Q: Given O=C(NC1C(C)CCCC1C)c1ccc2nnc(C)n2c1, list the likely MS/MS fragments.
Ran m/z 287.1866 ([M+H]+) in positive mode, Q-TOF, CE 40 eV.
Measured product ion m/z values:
strong (>30%): 177.0775 [C8H9N4O+]
medium (5-30%): 108.0560 132.0559 [C7H6N3+] 134.0720 [C7H8N3+] 160.0510 [C8H6N3O+] 162.0670 [C8H8N3O+] 287.1872 [C16H23N4O+]
weak (<5%): 81.0451 93.0453 136.0515 285.1722
Ion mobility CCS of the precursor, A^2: 175.2
